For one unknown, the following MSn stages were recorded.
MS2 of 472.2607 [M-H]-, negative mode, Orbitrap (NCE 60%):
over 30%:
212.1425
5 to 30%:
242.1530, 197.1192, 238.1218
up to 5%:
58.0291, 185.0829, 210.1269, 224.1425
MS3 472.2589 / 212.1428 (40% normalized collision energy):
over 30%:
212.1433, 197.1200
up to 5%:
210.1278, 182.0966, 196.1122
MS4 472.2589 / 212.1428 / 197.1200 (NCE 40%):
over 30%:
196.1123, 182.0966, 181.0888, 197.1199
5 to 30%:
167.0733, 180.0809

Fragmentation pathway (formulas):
C29H34N3O3-, minus C14H16N2O3 gives C15H18N-, minus CH3 gives C14H15N-
1. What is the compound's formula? C29H35N3O3
2. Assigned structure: CCc1cccc2c3c([nH]c12)C(CC)(CC(=O)NCC1CC(=O)N(Cc2ccccc2)C1)OCC3
